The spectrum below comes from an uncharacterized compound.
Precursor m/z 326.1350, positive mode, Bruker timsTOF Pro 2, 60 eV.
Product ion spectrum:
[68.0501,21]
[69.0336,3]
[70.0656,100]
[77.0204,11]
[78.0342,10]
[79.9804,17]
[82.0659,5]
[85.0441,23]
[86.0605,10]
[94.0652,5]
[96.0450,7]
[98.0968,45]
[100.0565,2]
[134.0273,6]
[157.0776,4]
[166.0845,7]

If [M+H]+ is correct, the neutral compound is 326.1350 - 1.0073 = 325.1277 Da.
Elemental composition C12H21F2N3O3S (+1.7 ppm, RDBE 3), picked from 47 formulas within 10 ppm.
Fragment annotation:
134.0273 C4H8NO2S+, loss of C8H14F2N2O
86.0605 C4H8NO+, loss of C8H14F2N2O2S
85.0441 C5H6F+, loss of C7H16FN3O3S
82.0659 C5H8N+, loss of C7H14F2N2O3S
79.9804 H2NO2S+, loss of C12H20F2N2O
78.0342 C5H4N+, loss of C7H18F2N2O3S
77.0204 C3H3F2+, loss of C9H19N3O3S
70.0656 C4H8N+, loss of C8H14F2N2O3S; pyrrolinium (proline/pyrrolidine immonium)
68.0501 C4H6N+, loss of C8H16F2N2O3S
Putative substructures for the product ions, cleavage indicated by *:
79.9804 *NS(*)(=O)=O
Hence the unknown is CCNS(=O)(=O)C1CCN(C(=O)NCC2(C(F)F)CC2)C1, corresponding to C12H21F2N3O3S.
